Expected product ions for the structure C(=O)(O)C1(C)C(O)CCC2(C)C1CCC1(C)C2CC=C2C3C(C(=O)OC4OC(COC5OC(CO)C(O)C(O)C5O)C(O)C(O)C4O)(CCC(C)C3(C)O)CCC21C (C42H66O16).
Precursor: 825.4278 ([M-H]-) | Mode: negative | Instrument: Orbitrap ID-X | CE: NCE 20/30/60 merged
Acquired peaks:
# over 30%
501.320 [C30H45O6-]
# 5 to 30%
59.013 [C2H3O2-] / 71.014 [C3H3O2-] / 89.024 [C3H5O3-] / 101.024 [C4H5O3-] / 221.066 [C8H13O7-] / 323.096 [C12H19O10-] / 483.310 [C30H43O5-]
